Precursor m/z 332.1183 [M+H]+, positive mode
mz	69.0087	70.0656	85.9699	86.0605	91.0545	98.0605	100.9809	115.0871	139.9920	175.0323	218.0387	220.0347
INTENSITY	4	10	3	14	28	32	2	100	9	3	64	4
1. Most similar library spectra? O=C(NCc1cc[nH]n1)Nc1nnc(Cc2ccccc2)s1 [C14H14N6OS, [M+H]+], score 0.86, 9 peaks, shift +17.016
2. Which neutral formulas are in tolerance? C15H23ClNO3P (+1.9 ppm), C15H17N5O2S (+2.2 ppm), C9H17ClF3N7O (-7.5 ppm), C12H21N5O2S2 (-8.0 ppm), C10H15F2N9S (-8.7 ppm); 60 CHNOPSFCl formulas within 10 ppm
3. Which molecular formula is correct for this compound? C15H17N5O2S
4. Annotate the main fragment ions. 218.0387 C10H8N3OS+; 115.0871 C5H11N2O+; 98.0605 C5H8NO+
5. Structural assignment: c1(Cc2nnc(NC(=O)N3CCC(C(N)=O)C3)s2)ccccc1
6. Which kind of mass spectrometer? Bruker timsTOF Pro 2
7. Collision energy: 20/40/60 eV combined
8. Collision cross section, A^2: 179.4
